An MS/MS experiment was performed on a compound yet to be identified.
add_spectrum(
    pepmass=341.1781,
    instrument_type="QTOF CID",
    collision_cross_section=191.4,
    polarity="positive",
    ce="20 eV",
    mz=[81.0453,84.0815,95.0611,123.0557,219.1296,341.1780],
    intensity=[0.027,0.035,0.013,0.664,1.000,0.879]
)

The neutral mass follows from [M+H]+ as 341.1781 - 1.0073 = 340.1708 Da.
formula_candidates=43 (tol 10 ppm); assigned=C19H21FN4O; error=+2.6 ppm; rdbe=11
The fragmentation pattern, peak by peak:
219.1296 C13H16FN2+, loss of C6H6N2O
123.0557 C6H7N2O+, loss of C13H15FN2
84.0815 C5H10N+, loss of C14H12FN3O; tetrahydropyridinium (piperidine type)
Identity: 1-[4-(6-fluoro-1H-indol-3-yl)piperidin-1-yl]-3-(1H-imidazol-4-yl)propan-1-one, C19H21FN4O, structure Fc1ccc2c(C3CCN(C(=O)CCc4c[nH]cn4)CC3)c[nH]c2c1.
